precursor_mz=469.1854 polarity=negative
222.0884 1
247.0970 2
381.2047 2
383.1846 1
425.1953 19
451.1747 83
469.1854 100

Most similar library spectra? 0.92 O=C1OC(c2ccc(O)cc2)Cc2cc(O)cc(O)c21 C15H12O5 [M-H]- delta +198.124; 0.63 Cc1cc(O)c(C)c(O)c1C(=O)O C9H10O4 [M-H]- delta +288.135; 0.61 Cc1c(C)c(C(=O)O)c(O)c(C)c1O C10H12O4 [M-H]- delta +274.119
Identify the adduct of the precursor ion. [M-H]-
What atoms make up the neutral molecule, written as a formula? C26H30O8
Suggested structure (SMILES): C(CC)CCc1c(Oc2cc(O)cc3cc(CCCCC)oc(=O)c23)c(O)cc(O)c1C(=O)O
Instrument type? Orbitrap ID-X
Collision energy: 20% (normalized)
